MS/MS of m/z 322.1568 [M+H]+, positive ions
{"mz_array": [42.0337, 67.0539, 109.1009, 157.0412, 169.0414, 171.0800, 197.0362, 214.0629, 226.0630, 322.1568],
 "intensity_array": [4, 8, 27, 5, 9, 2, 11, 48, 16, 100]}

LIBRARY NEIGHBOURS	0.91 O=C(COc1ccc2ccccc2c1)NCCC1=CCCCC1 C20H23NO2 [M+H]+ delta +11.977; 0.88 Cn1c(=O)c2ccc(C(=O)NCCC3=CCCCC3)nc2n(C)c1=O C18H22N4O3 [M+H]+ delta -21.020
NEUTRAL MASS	321.1496
FORMULA	C18H24ClNO2
FRAGMENTS	226.0630 C11H13ClNO2+; 214.0629 C10H13ClNO2+; 197.0362 C10H10ClO2+; 169.0414 C9H10ClO+; 157.0412 C8H10ClO+; 109.1009 C8H13+; 67.0539 C5H7+; 42.0337 C2H4N+
SMILES	Cc1cc(OCC(=O)NCCC2=CCCCC2)cc(C)c1Cl
INSTRUMENT	Orbitrap ID-X
COLLISION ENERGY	NCE 20%
